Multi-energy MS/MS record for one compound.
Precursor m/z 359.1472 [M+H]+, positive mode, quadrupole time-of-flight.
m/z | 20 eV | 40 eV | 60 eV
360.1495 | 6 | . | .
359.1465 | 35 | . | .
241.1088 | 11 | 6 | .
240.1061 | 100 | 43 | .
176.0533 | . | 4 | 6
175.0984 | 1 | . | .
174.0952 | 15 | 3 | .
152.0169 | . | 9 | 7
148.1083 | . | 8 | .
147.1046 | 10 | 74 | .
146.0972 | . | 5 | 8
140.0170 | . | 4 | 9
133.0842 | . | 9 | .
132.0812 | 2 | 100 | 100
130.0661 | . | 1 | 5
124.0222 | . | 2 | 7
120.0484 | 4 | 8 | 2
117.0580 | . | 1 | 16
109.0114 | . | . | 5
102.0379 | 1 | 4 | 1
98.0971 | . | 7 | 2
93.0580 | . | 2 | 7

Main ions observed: 240.1061 C12H18NO2S+; 174.0952 C8H16NOS+; 147.1046 C10H13N+. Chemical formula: C16H26N2O3S2. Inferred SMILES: C(Nc1ccccc1S(=O)(=O)CC)C(C)(C)N1CCS(=O)CC1.
